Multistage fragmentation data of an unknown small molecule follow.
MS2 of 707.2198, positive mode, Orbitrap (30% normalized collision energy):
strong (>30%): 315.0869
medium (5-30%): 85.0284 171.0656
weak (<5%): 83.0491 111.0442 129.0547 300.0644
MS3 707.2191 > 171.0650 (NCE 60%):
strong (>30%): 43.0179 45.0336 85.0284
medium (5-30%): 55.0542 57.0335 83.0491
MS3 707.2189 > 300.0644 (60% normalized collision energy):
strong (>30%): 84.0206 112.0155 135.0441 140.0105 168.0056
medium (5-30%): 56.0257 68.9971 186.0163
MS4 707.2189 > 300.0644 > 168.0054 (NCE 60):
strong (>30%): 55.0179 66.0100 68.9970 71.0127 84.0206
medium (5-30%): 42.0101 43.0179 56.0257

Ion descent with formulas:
C33H39O17+ -(C25H28O13)-> C8H11O4+
C33H39O17+ -(C17H27O11)-> C16H12O6+ -(C9H8O)-> C7H4O5+
Adduct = [M+H]+
Formula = C33H38O17
Class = Flavonoid glycosides
Name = Isolinariinn C
Smiles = CC(=O)OC1C(O)C(C)OC(OCC2OC(Oc3cc4oc(-c5ccc(OC)cc5)cc(=O)c4c(O)c3OC)C(O)C(O)C2O)C1OC(C)=O
